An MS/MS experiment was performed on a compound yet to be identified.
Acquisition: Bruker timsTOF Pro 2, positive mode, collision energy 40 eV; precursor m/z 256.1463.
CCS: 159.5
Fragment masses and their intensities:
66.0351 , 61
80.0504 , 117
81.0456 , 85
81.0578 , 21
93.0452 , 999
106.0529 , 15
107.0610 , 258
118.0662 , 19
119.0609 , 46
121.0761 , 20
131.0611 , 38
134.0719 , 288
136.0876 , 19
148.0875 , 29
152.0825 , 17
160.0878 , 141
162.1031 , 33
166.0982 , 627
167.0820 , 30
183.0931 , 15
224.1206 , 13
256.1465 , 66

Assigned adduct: [M+H]+. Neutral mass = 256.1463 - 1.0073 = 255.1390 Da.
Within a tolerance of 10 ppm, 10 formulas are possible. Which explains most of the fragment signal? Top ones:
C14H22ClNO +0.1 ppm, 95%
C13H22NO2P +0.8 ppm, 99%
C12H18FN3O2 +2.8 ppm, 100%
C10H23FNO3P -3.7 ppm, 99%
C15H17N3O +7.3 ppm, 99%
Best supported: C12H18FN3O2, mass error +2.8 ppm, RDBE 5.
Diagnostic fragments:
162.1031 C9H12N3+, loss of C3H7FO2
119.0609 C7H7N2+, loss of C5H12FNO2
93.0452 C5H5N2+, loss of C7H14FNO2
Substructures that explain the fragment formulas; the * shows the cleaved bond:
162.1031 *Cc1nc(C)cc(N2CC(*)C2)n1
93.0452 *c1cc(C)nc(*)n1
Record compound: 4-[3-(2-fluoroethoxy)azetidin-1-yl]-2-(methoxymethyl)-6-methylpyrimidine [C12H18FN3O2] O(CCF)C1CN(c2cc(C)nc(COC)n2)C1
